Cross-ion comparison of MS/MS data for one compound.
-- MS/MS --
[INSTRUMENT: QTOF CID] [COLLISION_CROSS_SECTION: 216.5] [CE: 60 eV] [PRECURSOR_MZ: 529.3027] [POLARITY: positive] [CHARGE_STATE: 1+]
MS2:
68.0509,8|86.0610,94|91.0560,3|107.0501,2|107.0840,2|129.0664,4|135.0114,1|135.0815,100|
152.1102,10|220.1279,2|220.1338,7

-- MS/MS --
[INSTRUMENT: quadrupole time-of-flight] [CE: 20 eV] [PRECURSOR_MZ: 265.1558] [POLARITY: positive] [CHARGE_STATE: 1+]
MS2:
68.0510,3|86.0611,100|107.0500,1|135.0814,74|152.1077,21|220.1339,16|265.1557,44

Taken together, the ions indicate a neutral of 264.1477 from 529.3027 as [2M+H]+; 264.1485 from 265.1558 as [M+H]+.
{"formula": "C14H20N2O3", "fragments": "from the [2M+H]+ precursor, 220.1338 C13H18NO2+, 135.0815 C9H11O+, 129.0664 C5H9N2O2+, 86.0610 C4H8NO+, 68.0509 C4H6N+", "smiles": "CCOc1cccc(CNC(=O)C2CC(O)CN2)c1"}
